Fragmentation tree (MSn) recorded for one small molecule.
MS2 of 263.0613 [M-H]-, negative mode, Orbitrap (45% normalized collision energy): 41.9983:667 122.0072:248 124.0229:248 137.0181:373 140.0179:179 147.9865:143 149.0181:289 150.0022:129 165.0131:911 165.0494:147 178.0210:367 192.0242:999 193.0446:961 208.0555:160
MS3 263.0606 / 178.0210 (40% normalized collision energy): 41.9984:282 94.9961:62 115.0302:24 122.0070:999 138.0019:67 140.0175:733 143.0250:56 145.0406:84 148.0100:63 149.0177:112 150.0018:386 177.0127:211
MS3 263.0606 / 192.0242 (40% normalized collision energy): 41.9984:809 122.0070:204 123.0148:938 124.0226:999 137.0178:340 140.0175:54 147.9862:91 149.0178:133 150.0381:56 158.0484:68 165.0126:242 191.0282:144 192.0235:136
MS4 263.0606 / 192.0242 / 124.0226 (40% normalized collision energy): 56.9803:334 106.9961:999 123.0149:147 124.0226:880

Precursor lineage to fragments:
C11H11N4O2S-, minus C3H5N2O gives C8H6N2OS-
C11H11N4O2S-, minus C3H5NO gives C8H6N3OS-
Empirical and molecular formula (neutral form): C11H12N4O2S
Putative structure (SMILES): NC(=O)CCNC(=O)c1ccc2nc(N)sc2c1
